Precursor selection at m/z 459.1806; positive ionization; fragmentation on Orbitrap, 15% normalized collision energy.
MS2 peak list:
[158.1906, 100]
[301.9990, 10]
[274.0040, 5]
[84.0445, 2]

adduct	[M+H]+
formula	C22H32Cl2N2O4
name	Lorglumide
smiles	CCCCCN(CCCCC)C(=O)C(CCC(=O)O)NC(=O)c1ccc(Cl)c(Cl)c1
